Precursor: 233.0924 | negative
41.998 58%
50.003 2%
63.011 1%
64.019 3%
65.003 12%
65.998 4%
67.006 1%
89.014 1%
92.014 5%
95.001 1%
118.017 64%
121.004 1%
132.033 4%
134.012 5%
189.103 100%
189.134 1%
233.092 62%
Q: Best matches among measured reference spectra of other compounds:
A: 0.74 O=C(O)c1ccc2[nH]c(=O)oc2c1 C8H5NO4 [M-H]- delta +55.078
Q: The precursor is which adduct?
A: [M-H]-
Q: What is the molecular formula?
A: C12H14N2O3
Q: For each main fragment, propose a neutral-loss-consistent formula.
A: 189.103 C11H13N2O-; 134.012 C6H2N2O2-; 132.033 C7H4N2O-; 118.017 C6H2N2O-
Q: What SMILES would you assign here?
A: CC(C)(C)Cc1noc2ncc(C(=O)O)cc12
Q: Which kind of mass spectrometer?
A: Orbitrap ID-X
Q: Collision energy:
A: merged NCE 20/30/60
